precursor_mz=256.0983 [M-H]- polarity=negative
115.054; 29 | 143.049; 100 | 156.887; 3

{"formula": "C15H15NO3", "precursor_ion": "C15H14NO3-", "groups": "amide; phenol; benzene ring; furan", "smiles": "O=C(NC1CCCc2c(O)cccc21)c1ccoc1", "name": "N-(5-hydroxy-1,2,3,4-tetrahydronaphthalen-1-yl)furan-3-carboxamide", "instrument": "Bruker timsTOF Pro 2", "collision_energy": "60 eV", "ccs": "178.9"}
